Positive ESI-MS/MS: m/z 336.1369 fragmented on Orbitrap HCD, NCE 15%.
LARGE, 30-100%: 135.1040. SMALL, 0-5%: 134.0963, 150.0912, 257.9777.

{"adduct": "[M+H]+", "formula": "C16H21N3O3S", "smiles": "CNC(=O)c1cc(S(=O)(=O)N(C)c2cccc(C)c2C)cn1C"}
